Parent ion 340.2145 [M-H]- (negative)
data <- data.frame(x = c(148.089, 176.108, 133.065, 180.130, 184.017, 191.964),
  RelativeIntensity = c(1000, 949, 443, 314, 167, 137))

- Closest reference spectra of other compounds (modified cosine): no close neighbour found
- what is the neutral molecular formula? C19H27N5O
- Note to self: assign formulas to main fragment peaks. 176.108 C11H14NO-, 148.089 C8H10N3-, 133.065 C9H9O-
- SMILES: CCc1nc(C2CCN(CC(=O)Nc3ccc(C)cc3C)CC2)n[nH]1
- Instrument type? Bruker timsTOF Pro 2
- Collision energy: 60 eV
- CCS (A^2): 216.6
